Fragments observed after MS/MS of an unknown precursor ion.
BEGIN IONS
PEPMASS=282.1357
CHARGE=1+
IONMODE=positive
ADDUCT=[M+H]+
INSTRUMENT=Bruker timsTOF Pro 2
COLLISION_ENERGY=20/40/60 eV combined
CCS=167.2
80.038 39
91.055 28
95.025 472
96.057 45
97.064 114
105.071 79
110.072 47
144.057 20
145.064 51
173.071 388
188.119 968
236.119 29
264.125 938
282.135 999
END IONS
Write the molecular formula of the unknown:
C15H15N5O
Q: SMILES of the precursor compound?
O=C(Nc1cc(CCc2ccccc2)n[nH]1)c1cc[nH]n1
